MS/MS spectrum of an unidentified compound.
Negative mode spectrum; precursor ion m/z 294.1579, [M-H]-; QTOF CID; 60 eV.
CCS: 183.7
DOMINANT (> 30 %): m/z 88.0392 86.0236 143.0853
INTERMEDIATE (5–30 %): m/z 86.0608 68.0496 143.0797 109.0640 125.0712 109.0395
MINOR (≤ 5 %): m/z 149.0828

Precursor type [M-H]-; M(neutral) = 294.1579 + 1.0073 = 295.1652 Da.
We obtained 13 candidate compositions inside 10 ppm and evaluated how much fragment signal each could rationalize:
C10H22FN5O4 -1.4 ppm, 96%
C13H21N5O3 +2.5 ppm, 100%
C8H22ClN9O +5.4 ppm, 84%
C8H19F2N9O -9.8 ppm, 98%
Preferred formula C13H21N5O3 -- +2.5 ppm, RDBE 6, strongest fragment support.
Major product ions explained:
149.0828 C7H9N4-, loss of C6H11NO3
125.0712 C6H9N2O-, loss of C7H11N3O2
109.0395 C5H5N2O-, loss of C8H15N3O2
88.0392 C3H6NO2-, loss of C10H14N4O
86.0608 C4H8NO-, loss of C9H12N4O2
86.0236 C3H4NO2-, loss of C10H16N4O
68.0496 C4H6N-, loss of C9H14N4O3
These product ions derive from CCc1cc(NC(=O)N2CCOC(C(=O)NC)C2)n(C)n1, molecular formula C13H21N5O3.
